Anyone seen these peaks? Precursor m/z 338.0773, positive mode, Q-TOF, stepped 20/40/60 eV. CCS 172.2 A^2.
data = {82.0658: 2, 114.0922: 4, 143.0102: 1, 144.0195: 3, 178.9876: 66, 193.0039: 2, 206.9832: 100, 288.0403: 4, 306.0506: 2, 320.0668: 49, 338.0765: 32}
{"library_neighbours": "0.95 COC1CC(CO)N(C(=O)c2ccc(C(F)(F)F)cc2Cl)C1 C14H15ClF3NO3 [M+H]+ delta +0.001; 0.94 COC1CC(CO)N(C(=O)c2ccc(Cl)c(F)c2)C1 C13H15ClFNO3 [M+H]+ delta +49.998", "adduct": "[M+H]+", "neutral_mass": "337.0693", "formula": "C14H15ClF3NO3", "precursor_ion": "C14H16ClF3NO3+", "fragments": "320.0668 C14H14ClF3NO2+, 288.0403 C13H10ClF3NO+, 178.9876 C7H3ClF3+", "smiles": "COC1CC(CO)N(C(=O)c2ccc(Cl)c(C(F)(F)F)c2)C1", "name": "[(2S,4S)-1-[4-chloro-3-(trifluoromethyl)benzoyl]-4-methoxypyrrolidin-2-yl]methanol"}
